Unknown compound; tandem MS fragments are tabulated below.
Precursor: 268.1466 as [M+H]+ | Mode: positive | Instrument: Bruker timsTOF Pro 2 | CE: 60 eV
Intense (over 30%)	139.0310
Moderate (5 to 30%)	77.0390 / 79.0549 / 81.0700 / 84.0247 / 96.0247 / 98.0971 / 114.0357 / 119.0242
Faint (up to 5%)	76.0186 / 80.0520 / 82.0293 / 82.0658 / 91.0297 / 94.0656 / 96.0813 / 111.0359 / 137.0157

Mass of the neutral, [M+H]+ basis: 268.1466 - 1.0073 = 267.1393 Da
Against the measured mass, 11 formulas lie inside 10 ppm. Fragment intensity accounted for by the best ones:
C15H22ClNO +1.2 ppm, 83%
C14H22NO2P +1.9 ppm, 85%
C13H18FN3O2 +3.8 ppm, 100%
C13H21N3OS -4.5 ppm, 87%
C16H17N3O +8.1 ppm, 85%
Note: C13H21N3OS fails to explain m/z 96.0247, but C13H18FN3O2 accounts for it as C5H3FN+.
The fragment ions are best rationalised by C13H18FN3O2 (delta +3.8 ppm, RDBE 6).
Interpretation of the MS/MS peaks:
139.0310 C6H4FN2O+, loss of C7H15NO
119.0242 C6H3N2O+, loss of C7H16FNO
111.0359 C5H4FN2+, loss of C8H15NO2
98.0971 C6H12N+, loss of C7H7FN2O2
96.0247 C5H3FN+, loss of C8H16N2O2
81.0700 C6H9+, loss of C7H10FN3O2
77.0390 C6H5+, loss of C7H14FN3O2
Rough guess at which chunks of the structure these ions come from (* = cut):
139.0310 *C(=O)Nc1ccncc1F
119.0242 *C(=O)Nc1ccncc1*
111.0359 *Nc1ccncc1F
98.0971 *CC1CCN(*)CC1
Hence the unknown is COCC1CCN(C(=O)Nc2ccncc2F)CC1, corresponding to C13H18FN3O2.
